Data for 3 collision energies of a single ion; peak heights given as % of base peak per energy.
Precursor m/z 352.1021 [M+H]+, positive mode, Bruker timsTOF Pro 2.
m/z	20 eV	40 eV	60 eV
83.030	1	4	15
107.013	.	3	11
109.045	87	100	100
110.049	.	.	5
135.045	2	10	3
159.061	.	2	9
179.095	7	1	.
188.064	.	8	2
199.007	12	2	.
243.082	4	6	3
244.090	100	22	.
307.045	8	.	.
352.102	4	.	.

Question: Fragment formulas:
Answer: 199.007 C8H7O4S+; 109.045 C7H6F+
Question: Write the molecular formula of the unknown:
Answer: C17H18FNO4S
Question: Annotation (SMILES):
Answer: CCN(Cc1cccc(F)c1)S(=O)(=O)c1ccc2c(c1)OCCO2
Question: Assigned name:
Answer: N-ethyl-N-[(3-fluorophenyl)methyl]-2,3-dihydro-1,4-benzodioxine-6-sulfonamide
